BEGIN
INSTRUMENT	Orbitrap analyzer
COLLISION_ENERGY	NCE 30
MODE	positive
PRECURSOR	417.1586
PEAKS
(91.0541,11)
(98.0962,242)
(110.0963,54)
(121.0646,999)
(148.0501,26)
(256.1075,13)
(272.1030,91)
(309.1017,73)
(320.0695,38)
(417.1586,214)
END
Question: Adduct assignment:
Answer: [M+H]+
Question: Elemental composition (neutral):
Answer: C20H24N4O4S
Question: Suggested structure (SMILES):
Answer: c1(OC)cccc(Cn2nc3ccc(S(=O)(=O)N4CCC(C)CC4)cn3c2=O)c1
